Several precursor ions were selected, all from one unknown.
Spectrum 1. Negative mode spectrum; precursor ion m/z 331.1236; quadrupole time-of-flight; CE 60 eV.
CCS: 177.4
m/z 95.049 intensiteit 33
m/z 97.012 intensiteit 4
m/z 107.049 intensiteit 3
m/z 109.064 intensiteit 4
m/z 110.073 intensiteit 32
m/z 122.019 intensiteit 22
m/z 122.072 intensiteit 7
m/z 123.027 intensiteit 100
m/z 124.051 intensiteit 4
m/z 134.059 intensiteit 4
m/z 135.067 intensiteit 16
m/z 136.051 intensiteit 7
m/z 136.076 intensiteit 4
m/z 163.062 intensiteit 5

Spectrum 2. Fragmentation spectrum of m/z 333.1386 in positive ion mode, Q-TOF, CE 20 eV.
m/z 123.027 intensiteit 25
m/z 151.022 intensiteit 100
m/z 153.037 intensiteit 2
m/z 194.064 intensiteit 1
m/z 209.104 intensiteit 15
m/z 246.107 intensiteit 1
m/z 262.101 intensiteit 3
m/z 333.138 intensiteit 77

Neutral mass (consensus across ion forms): 332.1309 from 331.1236 as [M-H]-; 332.1313 from 333.1386 as [M+H]+
{"formula": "C16H20N4O2S", "fragments": "from the [M+H]+ precursor, 209.104 C9H13N4O2+, 151.022 C8H7OS+, 123.027 C7H7S+", "smiles": "n1[nH]c(C2CN(C(=O)c3sccc3C3CC3)CCO2)nc1CC"}
